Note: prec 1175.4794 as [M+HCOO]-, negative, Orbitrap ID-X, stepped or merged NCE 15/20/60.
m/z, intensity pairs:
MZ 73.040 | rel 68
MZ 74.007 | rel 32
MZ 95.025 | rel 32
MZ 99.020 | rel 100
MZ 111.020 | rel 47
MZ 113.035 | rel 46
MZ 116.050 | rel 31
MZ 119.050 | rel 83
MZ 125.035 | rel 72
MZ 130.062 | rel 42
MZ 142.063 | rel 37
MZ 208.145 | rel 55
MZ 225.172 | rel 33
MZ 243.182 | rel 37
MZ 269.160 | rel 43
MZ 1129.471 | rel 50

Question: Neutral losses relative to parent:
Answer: CH2O2 (formic acid from the adduct) to 1129.471
Question: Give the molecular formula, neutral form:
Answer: C57H70N12O9S2
Question: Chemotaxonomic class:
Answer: Amino acids, peptides, and analogues
Question: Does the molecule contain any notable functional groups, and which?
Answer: amide; lactam; phenol; primary amine; benzene ring; indole
Question: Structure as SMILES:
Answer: CC(C)C1NC(=O)C(CCCCN)NC(=O)C(Cc2c[nH]c3ccccc23)NC(=O)C(Cc2ccc(O)cc2)NC(=O)C(NC(=O)C(N)Cc2ccccc2)CSSCC(C(=O)NC(Cc2c[nH]c3ccccc23)C(N)=O)NC1=O
Question: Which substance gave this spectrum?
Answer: Vapreotide
